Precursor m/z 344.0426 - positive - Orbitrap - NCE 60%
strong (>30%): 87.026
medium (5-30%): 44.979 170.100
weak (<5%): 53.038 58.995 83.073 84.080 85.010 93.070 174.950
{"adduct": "[M+H]+", "neutral_mass": "343.0354", "precursor_ion": "C13H19BrN3OS+", "fragments": "170.100 C9H16NS+, 87.026 C4H7S+, 85.010 C4H5S+, 44.979 CHS+", "formula": "C13H18BrN3OS", "rdbe": "6", "groups": "tertiary amine, thioether, piperidine, pyrimidine, aryl bromide", "smiles": "Brc1cnc(OC2CCN(C3CCSC3)CC2)nc1"}
